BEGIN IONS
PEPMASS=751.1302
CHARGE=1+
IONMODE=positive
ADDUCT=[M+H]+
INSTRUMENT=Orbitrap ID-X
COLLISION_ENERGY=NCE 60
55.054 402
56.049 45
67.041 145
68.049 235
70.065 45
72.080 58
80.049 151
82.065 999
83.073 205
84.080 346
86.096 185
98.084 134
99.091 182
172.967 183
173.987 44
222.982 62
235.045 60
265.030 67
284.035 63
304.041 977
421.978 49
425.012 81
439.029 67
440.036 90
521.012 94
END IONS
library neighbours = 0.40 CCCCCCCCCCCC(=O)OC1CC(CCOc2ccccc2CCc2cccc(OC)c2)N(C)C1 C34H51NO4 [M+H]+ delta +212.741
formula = C33H31Cl2F3N6O3S2
precursor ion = C33H32Cl2F3N6O3S2+
fragments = 84.080 C5H10N+, 83.073 C5H9N+, 82.065 C5H8N+, 68.049 C4H6N+, 55.054 C4H7+
smiles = O=C(NN1CCCCC1)c1nn(-c2ccc(Cl)cc2Cl)c(-c2ccc(C#Cc3ccc(C(F)(F)F)cc3)s2)c1CNS(=O)(=O)N1CCCC1
name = CB1-IN-1
